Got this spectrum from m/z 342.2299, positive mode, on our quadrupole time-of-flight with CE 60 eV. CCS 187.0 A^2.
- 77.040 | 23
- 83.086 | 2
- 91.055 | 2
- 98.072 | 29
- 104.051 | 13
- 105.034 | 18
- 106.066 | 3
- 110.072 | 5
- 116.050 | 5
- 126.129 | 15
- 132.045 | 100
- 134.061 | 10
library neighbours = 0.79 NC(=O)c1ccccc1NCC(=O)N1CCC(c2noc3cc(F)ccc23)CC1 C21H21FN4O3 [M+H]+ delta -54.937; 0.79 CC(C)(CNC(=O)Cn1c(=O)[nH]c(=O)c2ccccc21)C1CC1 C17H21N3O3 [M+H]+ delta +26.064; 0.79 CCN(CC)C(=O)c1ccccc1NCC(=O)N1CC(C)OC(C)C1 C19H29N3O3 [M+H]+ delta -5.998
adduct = [M+H]+
formula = C19H27N5O
groups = amide, aniline nitrogen, benzene ring, piperidine
smiles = Cc1nnc(CNc2ccccc2C(=O)N2CC(C)CC(C)C2)n1C
